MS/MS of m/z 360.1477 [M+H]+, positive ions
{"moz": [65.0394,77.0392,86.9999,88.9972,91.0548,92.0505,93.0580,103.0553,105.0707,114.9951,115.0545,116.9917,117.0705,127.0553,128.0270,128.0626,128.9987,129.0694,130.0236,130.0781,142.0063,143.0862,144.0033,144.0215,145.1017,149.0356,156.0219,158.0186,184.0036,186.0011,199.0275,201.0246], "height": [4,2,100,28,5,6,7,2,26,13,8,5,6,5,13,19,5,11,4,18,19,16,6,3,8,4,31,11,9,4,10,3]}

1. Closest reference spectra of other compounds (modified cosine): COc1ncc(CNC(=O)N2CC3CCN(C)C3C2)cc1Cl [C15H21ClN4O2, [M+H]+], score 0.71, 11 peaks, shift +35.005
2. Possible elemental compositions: C19H22ClN3O2 (+1.0 ppm), C11H26ClN5O4S (+2.8 ppm), C10H26N5O5PS (+3.3 ppm), C13H23F2NO8 (+3.5 ppm), C16H23ClF5N (-9.7 ppm); 68 CHNOPSFCl formulas within 10 ppm
3. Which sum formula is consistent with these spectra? C19H22ClN3O2
4. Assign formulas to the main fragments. 156.0219 C7H7ClNO+, 142.0063 C6H5ClNO+, 130.0781 C10H10+, 128.0626 C10H8+, 105.0707 C8H9+
5. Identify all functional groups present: methoxy; urea; benzene ring; pyridine; aryl chloride
6. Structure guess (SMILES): COc1ncc(CNC(=O)N2CC(Cc3cccc(C)c3)C2)cc1Cl
7. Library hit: N-[(5-chloro-6-methoxypyridin-3-yl)methyl]-3-[(3-methylphenyl)methyl]azetidine-1-carboxamide
8. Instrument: Bruker timsTOF Pro 2
9. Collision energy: 60 eV
10. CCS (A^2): 187.2
